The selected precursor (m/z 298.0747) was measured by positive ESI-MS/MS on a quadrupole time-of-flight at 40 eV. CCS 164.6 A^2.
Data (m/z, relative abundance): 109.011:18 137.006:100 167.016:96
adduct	[M+H]+
candidate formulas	C7H14F3NO8 (+0.9 ppm), C13H15NO5S (+1.1 ppm), C9H8F5N5O (+8.5 ppm); 46 CHNOPSFCl formulas within 10 ppm
formula	C13H15NO5S
precursor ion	C13H16NO5S+
smiles	O=C(O)C1CN(C(=O)c2cc3c(s2)CCOC3)CCO1
